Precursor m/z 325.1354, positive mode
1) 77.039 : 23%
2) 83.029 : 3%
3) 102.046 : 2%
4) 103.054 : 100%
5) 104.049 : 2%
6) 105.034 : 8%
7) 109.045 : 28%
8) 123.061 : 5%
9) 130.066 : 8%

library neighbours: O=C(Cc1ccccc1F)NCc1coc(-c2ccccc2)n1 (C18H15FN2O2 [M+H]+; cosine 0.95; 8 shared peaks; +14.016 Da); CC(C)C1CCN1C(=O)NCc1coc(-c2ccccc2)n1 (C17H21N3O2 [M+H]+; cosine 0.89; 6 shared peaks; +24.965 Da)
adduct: [M+H]+
neutral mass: 324.1274
candidate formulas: C19H17FN2O2 (+2.2 ppm), C11H24N4O3S2 (-2.7 ppm), C11H21F5N2OS (-4.2 ppm), C14H23F2O4P (-6.4 ppm); 50 CHNOPSFCl formulas within 10 ppm
formula: C19H17FN2O2
fragments: 109.045 C7H6F+; 103.054 C8H7+; 77.039 C6H5+
smiles: Fc1ccc(CCC(=O)NCc2coc(-c3ccccc3)n2)cc1
instrument: Bruker timsTOF Pro 2
collision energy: 60 eV
ccs: 167.8
